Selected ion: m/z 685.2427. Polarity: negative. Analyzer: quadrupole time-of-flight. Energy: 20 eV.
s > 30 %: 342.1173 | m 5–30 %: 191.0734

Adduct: [2M-H]-
Formula: C17H15F2N5O
Precursor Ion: C34H29F4N10O2-
Smiles: O=C(NCc1cccc(F)c1)NCc1nc(-c2ccc(F)cc2)n[nH]1
Name: 3-{[3-(4-fluorophenyl)-1H-1,2,4-triazol-5-yl]methyl}-1-[(3-fluorophenyl)methyl]urea
